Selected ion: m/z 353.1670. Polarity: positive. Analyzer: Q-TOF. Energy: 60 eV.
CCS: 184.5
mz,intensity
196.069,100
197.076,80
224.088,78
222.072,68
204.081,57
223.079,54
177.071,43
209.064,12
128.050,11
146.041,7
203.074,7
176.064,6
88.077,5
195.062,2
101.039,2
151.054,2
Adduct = [M+H]+
Neutral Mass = 352.1587
Precursor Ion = C21H22FN2O2+
Fragments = 224.088 C15H11FN+, 222.072 C15H9FN+, 204.081 C15H10N+
Formula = C21H21FN2O2
Rdbe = 12
Groups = amide; alcohol; benzene ring; indole; aryl fluoride
Name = 3-(5-fluoro-2-phenyl-1H-indol-3-yl)-1-[3-(hydroxymethyl)azetidin-1-yl]propan-1-one
Smiles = c1ccc(-c2[nH]c3ccc(F)cc3c2CCC(=O)N2CC(CO)C2)cc1
